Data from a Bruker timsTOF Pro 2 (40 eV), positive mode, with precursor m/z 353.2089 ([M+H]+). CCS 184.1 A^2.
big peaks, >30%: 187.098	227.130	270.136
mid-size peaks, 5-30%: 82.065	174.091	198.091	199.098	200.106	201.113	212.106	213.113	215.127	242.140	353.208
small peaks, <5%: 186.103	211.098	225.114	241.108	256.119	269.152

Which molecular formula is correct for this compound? C19H24N6O
What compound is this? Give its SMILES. CCC(C)(C#N)C(=O)N1CCC(c2nccc(-c3cnn(C)c3)n2)CC1
